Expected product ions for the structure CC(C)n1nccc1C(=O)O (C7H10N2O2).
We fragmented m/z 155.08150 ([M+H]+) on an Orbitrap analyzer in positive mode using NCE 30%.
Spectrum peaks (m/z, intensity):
idx|Ion m/z|norm. int.|assignment
1|42.03367|0.02|
2|43.05402|0.02|C3H7+
3|56.04922|0.02|
4|69.03314|0.05|
5|69.04445|0.10|C3H5N2+
6|83.06007|0.30|C4H7N2+
7|95.02372|1.00|C4H3N2O+
8|95.06009|0.08|C5H7N2+
9|109.03957|0.02|C5H5N2O+
10|109.07582|0.33|C6H9N2+
11|111.09144|0.13|C6H11N2+
12|113.03435|0.74|C4H5N2O2+
13|127.05001|0.13|C5H7N2O2+
14|155.08144|0.28|C7H11N2O2+
